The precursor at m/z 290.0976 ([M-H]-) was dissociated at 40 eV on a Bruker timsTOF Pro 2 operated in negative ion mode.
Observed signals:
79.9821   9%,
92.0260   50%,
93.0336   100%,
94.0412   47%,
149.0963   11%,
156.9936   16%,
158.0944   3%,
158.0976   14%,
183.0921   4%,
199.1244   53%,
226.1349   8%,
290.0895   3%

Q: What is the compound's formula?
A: C14H17N3O2S
Q: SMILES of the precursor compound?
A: Cc1cc(C)c(C)c(S(=O)(=O)Nc2cnccn2)c1C
